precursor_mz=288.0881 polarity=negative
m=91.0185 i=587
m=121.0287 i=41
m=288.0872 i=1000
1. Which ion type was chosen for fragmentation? [M-H]-
2. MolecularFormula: C15H15NO5
3. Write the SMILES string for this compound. c1cc2c(c(C(=O)N3C4CCC3C(C(=O)O)C4)c1)OCO2
4. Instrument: Bruker timsTOF Pro 2
5. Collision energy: stepped 20/40/60 eV
6. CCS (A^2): 171.8
